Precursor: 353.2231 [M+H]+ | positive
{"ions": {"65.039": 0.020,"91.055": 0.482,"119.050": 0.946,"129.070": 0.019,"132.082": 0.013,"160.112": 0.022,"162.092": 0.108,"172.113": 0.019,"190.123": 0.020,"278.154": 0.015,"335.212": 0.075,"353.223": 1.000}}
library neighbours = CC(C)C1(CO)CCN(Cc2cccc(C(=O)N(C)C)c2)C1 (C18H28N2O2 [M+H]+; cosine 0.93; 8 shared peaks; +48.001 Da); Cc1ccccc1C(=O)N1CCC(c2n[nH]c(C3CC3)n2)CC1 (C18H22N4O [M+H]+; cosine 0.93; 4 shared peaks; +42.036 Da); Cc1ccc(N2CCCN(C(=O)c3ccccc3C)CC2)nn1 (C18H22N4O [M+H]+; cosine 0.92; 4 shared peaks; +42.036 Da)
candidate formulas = C22H28N2O2 (+2.1 ppm), C11H28N8O5 (-6.9 ppm), C19H32N2O2S (-7.5 ppm); 31 CHNOPSFCl formulas within 10 ppm
formula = C22H28N2O2
precursor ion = C22H29N2O2+
fragments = 335.212 C22H27N2O+; 162.092 C10H12NO+; 119.050 C8H7O+; 91.055 C7H7+
smiles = CN(C)C(=O)c1cccc(CN2CCCC(CO)(c3ccccc3)C2)c1
instrument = Bruker timsTOF Pro 2
collision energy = stepped 20/40/60 eV
ccs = 186.9
